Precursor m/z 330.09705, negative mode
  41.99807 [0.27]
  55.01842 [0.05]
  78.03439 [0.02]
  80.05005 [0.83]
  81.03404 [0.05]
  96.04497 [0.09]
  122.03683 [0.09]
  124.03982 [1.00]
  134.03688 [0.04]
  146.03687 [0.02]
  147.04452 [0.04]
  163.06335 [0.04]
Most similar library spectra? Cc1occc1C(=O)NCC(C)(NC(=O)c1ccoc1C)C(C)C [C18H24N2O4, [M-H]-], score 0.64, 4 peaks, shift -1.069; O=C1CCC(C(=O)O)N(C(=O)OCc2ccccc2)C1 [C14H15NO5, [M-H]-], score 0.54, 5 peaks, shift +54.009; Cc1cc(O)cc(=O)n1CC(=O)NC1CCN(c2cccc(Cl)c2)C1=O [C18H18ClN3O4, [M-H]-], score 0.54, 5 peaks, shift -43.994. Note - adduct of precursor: [M-H]-. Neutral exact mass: 331.1056. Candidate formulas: C10H20ClF2N5OS (-0.6 ppm), C11H22ClNO8 (+2.8 ppm), C17H17NO6 (-3.8 ppm), C13H13F4N5O (-3.9 ppm), C9H19ClFN5O5 (-4.7 ppm); 31 CHNOPSFCl formulas within 5 ppm. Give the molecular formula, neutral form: C17H17NO6. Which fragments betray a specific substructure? 41.99807 = cyanate. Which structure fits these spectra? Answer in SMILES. COc1cccc2c1OCC(NC(=O)c1cc(C)c(C(=O)O)o1)C2. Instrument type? Orbitrap ID-X. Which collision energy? NCE 60%.
